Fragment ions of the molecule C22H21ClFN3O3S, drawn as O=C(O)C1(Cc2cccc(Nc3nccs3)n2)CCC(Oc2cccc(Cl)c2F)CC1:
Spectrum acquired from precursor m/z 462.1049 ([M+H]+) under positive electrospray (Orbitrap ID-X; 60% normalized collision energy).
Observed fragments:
SMALL:
238.1337	230.0747 [C12H12N3S+]	229.0668	228.0591 [C12H10N3S+]	204.0589 [C10H10N3S+]	185.1073 [C12H13N2+]	171.1045 [C12H13N+]	170.0965 [C12H12N+]	74.0058
MEDIUM:
268.0901 [C15H14N3S+]	256.0902 [C14H14N3S+]	242.0746 [C13H12N3S+]	192.0589 [C9H10N3S+]	190.0433 [C9H8N3S+]	119.0602 [C7H7N2+]
LARGE:
270.1059 [C15H16N3S+]	191.0510
